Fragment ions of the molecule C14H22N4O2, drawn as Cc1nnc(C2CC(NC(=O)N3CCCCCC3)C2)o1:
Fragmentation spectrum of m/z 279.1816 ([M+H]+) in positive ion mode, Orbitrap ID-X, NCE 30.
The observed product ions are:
STRONG (30-100%): 100.112 [C6H14N+], 126.091 [C7H12NO+], 139.050, 180.077 [C8H10N3O2+]. MEDIUM (5-30%): 55.054 [C4H7+], 83.085 [C6H11+], 98.096 [C6H12N+], 137.071 [C7H9N2O+], 140.034. WEAK (0-5%): 70.065 [C4H8N+], 81.070 [C6H9+], 99.080, 149.023, 223.064, 279.181 [C14H23N4O2+].
